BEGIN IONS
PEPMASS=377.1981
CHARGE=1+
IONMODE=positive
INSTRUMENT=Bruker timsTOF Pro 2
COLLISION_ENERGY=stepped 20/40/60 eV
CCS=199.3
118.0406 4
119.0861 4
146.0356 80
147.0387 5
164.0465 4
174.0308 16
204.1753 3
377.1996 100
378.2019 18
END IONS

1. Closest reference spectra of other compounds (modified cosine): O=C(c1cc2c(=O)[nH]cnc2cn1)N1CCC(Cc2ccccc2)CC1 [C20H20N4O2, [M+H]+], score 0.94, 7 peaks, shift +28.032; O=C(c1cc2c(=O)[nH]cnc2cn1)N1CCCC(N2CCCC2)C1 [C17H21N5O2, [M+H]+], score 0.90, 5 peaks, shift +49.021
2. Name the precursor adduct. [M+H]+
3. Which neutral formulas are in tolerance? C22H24N4O2 (+2.4 ppm), C17H25ClN8 (+4.7 ppm), C17H22F2N8 (-7.2 ppm), C27H24N2 (-8.3 ppm); 69 CHNOPSFCl formulas within 10 ppm
4. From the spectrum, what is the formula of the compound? C22H24N4O2
5. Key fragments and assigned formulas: 174.0308 C8H4N3O2+, 146.0356 C7H4N3O+, 119.0861 C9H11+
6. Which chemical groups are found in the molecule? amide; benzene ring; pyridine; piperidine; pyrimidine
7. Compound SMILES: Cc1ccc(CC2CCN(C(=O)c3cc4c(=O)[nH]cnc4cn3)CC2)cc1C
8. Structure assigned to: 6-{4-[(3,4-dimethylphenyl)methyl]piperidine-1-carbonyl}-3H,4H-pyrido[3,4-d]pyrimidin-4-one
